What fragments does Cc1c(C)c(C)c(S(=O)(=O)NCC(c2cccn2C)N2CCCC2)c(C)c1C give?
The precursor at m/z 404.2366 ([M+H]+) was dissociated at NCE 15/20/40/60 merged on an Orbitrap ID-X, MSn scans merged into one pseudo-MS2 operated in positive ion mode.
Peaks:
faint: m/z 81.0572 [C5H7N+],93.0572 [C6H7N+],104.0493 [C7H6N+],105.0697,106.0651 [C7H8N+],165.1274,185.0379 [C7H9N2O2S+]
moderate: m/z 53.0386 [C4H5+],94.0650 [C6H8N+],107.0603 [C6H7N2+],119.0854,147.1167 [C11H15+]
intense: m/z 80.0494 [C5H6N+],121.0759 [C7H9N2+],122.0837 [C7H10N2+],333.1636 [C18H25N2O2S+]
